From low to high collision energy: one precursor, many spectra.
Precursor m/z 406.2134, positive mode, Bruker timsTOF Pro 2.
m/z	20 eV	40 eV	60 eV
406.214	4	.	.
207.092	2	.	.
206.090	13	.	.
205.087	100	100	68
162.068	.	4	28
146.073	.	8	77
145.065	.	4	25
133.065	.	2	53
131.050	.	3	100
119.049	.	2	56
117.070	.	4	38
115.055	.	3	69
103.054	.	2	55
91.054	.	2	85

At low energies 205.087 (C12H13O3+) dominates the spectrum; 131.050 (C9H7O+) does so at high energies.
ADDUCT	[M+H]+
FORMULA	C24H27N3O3
SMILES	C=CCc1cc(C(=O)N2CCN(Cc3ccc(C#N)cc3)CC2)cc(OC)c1OC
